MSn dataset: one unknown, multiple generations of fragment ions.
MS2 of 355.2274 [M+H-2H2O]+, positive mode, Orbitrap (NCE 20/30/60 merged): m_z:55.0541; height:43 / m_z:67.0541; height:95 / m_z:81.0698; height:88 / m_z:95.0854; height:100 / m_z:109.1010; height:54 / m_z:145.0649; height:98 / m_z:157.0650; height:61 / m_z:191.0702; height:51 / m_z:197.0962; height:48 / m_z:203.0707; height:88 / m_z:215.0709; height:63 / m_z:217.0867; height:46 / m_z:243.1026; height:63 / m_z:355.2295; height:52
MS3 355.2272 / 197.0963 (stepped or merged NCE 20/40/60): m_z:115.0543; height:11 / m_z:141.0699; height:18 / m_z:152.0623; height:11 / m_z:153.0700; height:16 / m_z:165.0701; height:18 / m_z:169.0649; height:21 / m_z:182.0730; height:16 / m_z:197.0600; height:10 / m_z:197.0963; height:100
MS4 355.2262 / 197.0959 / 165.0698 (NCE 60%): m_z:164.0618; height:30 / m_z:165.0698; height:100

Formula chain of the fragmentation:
C23H31O3+, minus C9H18O2 gives C14H13O+, minus CH4O gives C13H9+
1. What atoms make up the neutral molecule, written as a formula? C23H34O5
2. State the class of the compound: Benzene and substituted derivatives / Phenoxyacetic acid derivatives
3. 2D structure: CCCCCC(O)CCC1C(O)CC2Cc3c(cccc3OCC(=O)O)CC21
4. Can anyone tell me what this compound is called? Treprostinil
